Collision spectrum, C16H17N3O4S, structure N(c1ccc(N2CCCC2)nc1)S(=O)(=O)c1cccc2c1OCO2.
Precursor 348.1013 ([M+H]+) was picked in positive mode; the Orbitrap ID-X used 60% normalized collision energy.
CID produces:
strong (>30%): 136.099 163.110
medium (5-30%): 107.060 108.068 134.071 135.092 162.103
weak (<5%): 108.055 121.063 135.079
